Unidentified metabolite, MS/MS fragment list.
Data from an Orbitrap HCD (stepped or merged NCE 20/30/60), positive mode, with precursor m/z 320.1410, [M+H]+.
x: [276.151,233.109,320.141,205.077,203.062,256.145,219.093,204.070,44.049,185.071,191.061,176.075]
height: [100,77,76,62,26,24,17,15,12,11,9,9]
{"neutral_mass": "319.1332", "precursor_ion": "C16H19FN3O3+", "fragments": "276.151 C15H19FN3O+, 256.145 C15H18N3O+, 233.109 C13H14FN2O+, 205.077 C11H10FN2O+, 203.062 C11H8FN2O+", "neutral_losses": "CO2 (carbon dioxide) to 276.151", "formula": "C16H18FN3O3", "rdbe": "9", "class": "Organoheterocyclic compounds > Quinolines and derivatives > Quinoline carboxylic acids", "groups": "carboxylic acid, secondary amine, aniline nitrogen, benzene ring, pyridine, piperazine, aryl fluoride", "name": "norfloxacin", "smiles": "CCn1cc(C(=O)O)c(=O)c2cc(F)c(N3CCNCC3)cc21"}
